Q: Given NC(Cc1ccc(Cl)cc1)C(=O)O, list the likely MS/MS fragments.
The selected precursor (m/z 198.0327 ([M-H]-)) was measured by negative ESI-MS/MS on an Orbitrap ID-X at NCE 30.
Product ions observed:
72.0086 = 608 (C2H2NO2-); 125.0160 = 234 (C7H6Cl-); 137.0159 = 290 (C8H6Cl-); 181.0059 = 1000 (C9H6ClO2-); 198.0325 = 119 (C9H9ClNO2-)
